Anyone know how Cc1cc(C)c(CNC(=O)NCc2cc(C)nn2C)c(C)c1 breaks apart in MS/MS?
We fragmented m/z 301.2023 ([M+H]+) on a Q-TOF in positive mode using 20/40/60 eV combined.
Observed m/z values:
133.1018:999 152.0825:975 301.2030:541 109.0766:436 97.0767:147 105.0704:110 91.0547:61 117.0704:46
CCS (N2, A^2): 177.8
